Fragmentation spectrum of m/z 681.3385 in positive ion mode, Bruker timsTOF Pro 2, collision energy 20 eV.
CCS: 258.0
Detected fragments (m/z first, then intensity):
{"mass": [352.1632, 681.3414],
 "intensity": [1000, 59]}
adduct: [2M+Na]+
formula: C18H23N3O3
fragments: 352.1632 C18H23N3NaO3+
